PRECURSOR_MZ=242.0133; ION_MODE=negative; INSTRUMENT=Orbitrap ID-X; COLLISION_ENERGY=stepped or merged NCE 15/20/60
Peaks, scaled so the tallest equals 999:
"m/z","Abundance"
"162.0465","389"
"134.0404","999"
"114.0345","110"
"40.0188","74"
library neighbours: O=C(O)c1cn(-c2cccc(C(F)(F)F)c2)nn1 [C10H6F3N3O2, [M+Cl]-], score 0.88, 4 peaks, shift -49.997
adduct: [M+Cl]-
neutral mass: 207.0444
formula: C9H6FN3O2
smiles: O=C(O)c1cn(-c2ccc(F)cc2)nn1
